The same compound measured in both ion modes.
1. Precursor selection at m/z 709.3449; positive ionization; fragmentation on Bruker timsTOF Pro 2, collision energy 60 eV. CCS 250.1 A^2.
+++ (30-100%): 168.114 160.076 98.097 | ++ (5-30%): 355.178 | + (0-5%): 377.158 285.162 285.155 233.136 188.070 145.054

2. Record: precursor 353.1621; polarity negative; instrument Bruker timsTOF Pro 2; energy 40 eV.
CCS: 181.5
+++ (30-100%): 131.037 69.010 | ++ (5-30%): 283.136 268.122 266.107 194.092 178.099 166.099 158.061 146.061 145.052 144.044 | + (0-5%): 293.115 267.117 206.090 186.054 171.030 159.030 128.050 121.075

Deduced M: 354.1688 from 709.3449 as [2M+H]+; 354.1694 from 353.1621 as [M-H]-.
MolecularFormula: C19H22N4O3
Interpreted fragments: from the [M-H]- precursor, 268.122 C16H16N2O2-; 158.061 C10H8NO-; 146.061 C9H8NO-; 144.044 C9H6NO-; 69.010 C2HN2O-
Q: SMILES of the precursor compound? COc1ccc2[nH]cc(CC(=O)N3CCCCCC3c3ncon3)c2c1
